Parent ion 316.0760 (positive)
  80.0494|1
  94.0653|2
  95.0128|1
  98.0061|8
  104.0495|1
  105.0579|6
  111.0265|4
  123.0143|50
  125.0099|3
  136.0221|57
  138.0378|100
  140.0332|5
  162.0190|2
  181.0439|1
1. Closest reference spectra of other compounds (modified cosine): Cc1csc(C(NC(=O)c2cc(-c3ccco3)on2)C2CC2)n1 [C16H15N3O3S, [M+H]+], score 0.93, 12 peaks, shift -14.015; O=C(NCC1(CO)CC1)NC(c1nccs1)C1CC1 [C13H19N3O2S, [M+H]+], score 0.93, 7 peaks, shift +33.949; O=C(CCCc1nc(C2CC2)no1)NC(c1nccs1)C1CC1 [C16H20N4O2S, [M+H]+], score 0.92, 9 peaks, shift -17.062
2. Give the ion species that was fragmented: [M+H]+
3. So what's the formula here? C15H13N3O3S
4. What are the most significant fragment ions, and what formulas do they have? 138.0378 C7H8NS+, 136.0221 C7H6NS+, 123.0143 C6H5NS+, 98.0061 C4H4NS+
5. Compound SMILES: O=C(NC(c1nccs1)C1CC1)c1cc(-c2ccco2)on1
6. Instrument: Bruker timsTOF Pro 2
7. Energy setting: 40 eV
8. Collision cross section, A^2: 173.2
